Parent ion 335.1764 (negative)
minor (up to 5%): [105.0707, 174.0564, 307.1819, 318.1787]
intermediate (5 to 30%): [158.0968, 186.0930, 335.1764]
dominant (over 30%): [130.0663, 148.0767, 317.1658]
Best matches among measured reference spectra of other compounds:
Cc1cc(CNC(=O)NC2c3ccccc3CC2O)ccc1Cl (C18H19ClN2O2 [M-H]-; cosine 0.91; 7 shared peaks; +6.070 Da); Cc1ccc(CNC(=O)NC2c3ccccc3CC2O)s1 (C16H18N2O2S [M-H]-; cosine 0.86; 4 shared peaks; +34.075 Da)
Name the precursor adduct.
[M-H]-
Candidate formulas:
C21H24N2O2 (-0.3 ppm), C15H30Cl2N4 (-3.2 ppm), C19H29O3P (-5.2 ppm), C14H29FN4S2 (+5.7 ppm); 30 CHNOPSFCl formulas within 10 ppm
Give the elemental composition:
C21H24N2O2
Product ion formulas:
317.1658 C21H21N2O-; 307.1819 C20H23N2O-; 186.0930 C12H12NO-; 158.0968 C11H12N-; 148.0767 C9H10NO-; 130.0663 C9H8N-
Losses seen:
H2O (water) to 317.1658, CO (carbon monoxide) to 307.1819
Putative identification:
3-[(1S,2R)-2-hydroxy-2,3-dihydro-1H-inden-1-yl]-1-[(1R)-7-methyl-1,2,3,4-tetrahydronaphthalen-1-yl]urea
Elucidated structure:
Cc1ccc2c(c1)C(NC(=O)NC1c3ccccc3CC1O)CCC2
MS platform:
Bruker timsTOF Pro 2
Collision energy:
20 eV
Collision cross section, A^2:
188.2
